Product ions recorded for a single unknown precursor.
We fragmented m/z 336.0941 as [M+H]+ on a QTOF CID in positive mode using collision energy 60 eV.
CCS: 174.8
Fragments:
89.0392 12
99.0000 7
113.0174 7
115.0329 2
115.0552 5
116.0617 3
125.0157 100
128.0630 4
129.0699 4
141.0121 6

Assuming [M+H]+, subtracting the adduct gives 336.0941 - 1.0073 = 335.0868 Da for the neutral.
Formula: C16H18ClN3OS, +2.7 ppm, RDBE 9 (one of 82 candidates at 10 ppm).
MS2 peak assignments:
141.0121 C5H5N2OS+, loss of C11H14ClN
129.0699 C10H9+, loss of C6H10ClN3OS
128.0630 C10H8+, loss of C6H11ClN3OS
125.0157 C7H6Cl+, loss of C9H13N3OS; chlorobenzyl
115.0552 C9H7+, loss of C7H12ClN3OS
113.0174 C4H5N2S+, loss of C12H14ClNO
89.0392 C7H5+, loss of C9H14ClN3OS
Assigned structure Cc1nnc(CC(=O)NCC2(c3ccccc3Cl)CCC2)s1; molecular formula C16H18ClN3OS.
